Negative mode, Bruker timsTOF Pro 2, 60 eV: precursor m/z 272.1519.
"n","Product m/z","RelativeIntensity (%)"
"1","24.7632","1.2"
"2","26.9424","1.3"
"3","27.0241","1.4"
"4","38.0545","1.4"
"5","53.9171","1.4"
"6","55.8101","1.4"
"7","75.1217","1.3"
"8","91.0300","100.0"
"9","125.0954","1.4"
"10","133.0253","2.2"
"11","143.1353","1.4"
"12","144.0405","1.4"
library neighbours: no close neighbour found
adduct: [M-H]-
formula: C14H19N5O
name: N-(4,4-dimethylcyclohexyl)-[1,2,3,4]tetrazolo[1,5-a]pyridine-6-carboxamide
smiles: c1c(C(=O)NC2CCC(C)(C)CC2)ccc2nnnn12
